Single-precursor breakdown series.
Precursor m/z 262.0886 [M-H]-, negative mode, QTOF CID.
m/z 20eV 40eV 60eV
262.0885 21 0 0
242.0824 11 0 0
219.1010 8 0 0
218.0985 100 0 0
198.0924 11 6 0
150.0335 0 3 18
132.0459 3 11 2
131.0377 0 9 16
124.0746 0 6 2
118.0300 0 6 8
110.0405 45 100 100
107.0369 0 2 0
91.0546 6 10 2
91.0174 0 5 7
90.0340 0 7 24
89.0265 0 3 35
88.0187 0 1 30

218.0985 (C13H13FNO-) is most intense at low collision energy but is overtaken by 110.0405 (C6H5FN-) at high collision energy.
Major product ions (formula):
242.0824 C14H12NO3-; 218.0985 C13H13FNO-; 198.0924 C13H12NO-; 132.0459 C8H6NO-; 131.0377 C8H5NO-; 110.0405 C6H5FN-; 91.0546 C7H7-; 90.0340 C6H4N-
State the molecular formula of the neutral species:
C14H14FNO3
Deduced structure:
O=C(O)c1ccc(F)c(NC(=O)CC2C=CCC2)c1
